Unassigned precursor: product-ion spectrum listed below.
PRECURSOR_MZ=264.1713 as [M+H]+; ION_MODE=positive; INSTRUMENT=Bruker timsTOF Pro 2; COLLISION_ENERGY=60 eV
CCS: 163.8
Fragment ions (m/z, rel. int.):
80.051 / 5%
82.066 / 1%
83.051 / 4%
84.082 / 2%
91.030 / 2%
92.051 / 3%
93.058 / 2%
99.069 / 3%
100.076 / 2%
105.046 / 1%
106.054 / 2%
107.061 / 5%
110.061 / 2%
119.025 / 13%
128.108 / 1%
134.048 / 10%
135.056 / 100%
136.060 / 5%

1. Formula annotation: C14H21N3O2
2. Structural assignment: CCN(CC1CCCO1)C(=O)Nc1ccnc(C)c1
